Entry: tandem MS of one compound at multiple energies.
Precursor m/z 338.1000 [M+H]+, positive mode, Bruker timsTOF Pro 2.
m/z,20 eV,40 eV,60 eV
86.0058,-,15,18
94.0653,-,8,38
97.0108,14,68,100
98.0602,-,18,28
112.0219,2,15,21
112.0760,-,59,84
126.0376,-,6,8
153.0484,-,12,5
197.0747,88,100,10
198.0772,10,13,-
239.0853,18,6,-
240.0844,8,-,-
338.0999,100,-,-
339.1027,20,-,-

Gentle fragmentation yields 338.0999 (C15H20N3O2S2+) as the main ion, while stronger fragmentation makes 97.0108 (C5H5S+) the main ion.
FRAGMENTS: 239.0853 C11H15N2O2S+, 197.0747 C9H13N2OS+, 153.0484 C7H9N2S+, 112.0760 C6H10NO+, 112.0219 C5H6NS+, 98.0602 C5H8NO+, 97.0108 C5H5S+, 94.0653 C6H8N+
FORMULA: C15H19N3O2S2
SMILES: CC(C(=O)NCc1cccs1)N1CCOC(c2nccs2)C1
